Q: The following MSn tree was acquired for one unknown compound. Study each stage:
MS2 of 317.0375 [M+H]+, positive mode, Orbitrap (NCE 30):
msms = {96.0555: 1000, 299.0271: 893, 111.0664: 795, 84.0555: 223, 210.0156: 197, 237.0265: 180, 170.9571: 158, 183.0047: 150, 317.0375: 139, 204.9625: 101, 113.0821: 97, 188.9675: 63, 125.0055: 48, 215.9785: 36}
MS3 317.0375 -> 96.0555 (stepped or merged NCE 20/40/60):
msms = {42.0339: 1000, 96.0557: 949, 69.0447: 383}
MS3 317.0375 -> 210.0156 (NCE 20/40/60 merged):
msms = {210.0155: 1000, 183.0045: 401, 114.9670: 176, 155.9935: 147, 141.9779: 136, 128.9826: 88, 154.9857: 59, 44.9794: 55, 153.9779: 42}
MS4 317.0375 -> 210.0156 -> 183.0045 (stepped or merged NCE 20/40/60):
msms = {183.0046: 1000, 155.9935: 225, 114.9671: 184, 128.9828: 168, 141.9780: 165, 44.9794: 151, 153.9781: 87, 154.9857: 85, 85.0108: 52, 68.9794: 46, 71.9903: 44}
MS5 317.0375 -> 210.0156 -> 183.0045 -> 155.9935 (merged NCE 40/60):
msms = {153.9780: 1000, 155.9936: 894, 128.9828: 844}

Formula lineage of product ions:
C10H13N4O4S2+ -(C6H7NO4S2)-> C4H6N3+
- Neutral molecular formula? C10H12N4O4S2
- Deduced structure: Cc1csc(C(=O)O)c1S(=O)(=O)NCc1nncn1C
